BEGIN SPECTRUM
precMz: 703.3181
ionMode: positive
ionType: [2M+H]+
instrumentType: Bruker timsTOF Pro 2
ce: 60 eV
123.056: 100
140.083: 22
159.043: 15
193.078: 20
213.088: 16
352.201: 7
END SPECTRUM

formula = C18H20F3N3O
fragments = 123.056 C6H7N2O+
smiles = Cc1[nH]nc(C(=O)NC2CCCC2c2ccc(C(F)(F)F)cc2)c1C
